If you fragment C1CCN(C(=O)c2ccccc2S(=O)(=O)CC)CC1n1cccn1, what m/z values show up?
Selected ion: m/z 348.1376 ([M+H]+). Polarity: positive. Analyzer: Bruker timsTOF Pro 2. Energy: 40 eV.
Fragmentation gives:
168.9959	100
170.9928	5
197.0272	34
199.0245	2
